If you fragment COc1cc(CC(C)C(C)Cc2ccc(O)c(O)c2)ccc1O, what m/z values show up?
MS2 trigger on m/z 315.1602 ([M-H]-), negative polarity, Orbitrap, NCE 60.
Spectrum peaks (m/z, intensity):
93.0343 | 2 [C6H5O-] / 108.0215 | 2 [C6H4O2-] / 121.0293 | 15 [C7H5O2-] / 122.0371 | 100 [C7H6O2-] / 135.0450 | 7 [C8H7O2-] / 137.0242 | 3 / 149.0606 | 41 [C9H9O2-] / 177.0918 | 4 [C11H13O2-]
